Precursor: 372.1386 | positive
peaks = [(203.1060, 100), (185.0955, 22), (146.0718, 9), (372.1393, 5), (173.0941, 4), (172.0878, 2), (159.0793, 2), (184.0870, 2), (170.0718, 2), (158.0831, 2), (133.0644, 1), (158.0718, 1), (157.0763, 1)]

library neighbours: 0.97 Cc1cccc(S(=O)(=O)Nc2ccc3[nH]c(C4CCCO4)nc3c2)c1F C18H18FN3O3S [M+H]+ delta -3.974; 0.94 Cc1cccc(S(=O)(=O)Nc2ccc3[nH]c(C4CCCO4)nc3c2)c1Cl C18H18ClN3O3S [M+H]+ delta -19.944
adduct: [M+H]+
neutral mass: 371.1304
candidate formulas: C19H21N3O3S (+2.6 ppm), C20H14FN7 (+5.0 ppm), C12H15F6N7 (+5.4 ppm); 93 CHNOPSFCl formulas within 10 ppm
formula: C19H21N3O3S
groups: aniline nitrogen; sulfonamide; benzene ring; imidazole
smiles: CCc1ccccc1S(=O)(=O)Nc1ccc2[nH]c(C3CCCO3)nc2c1
instrument: Bruker timsTOF Pro 2
collision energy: 40 eV
ccs: 195.4
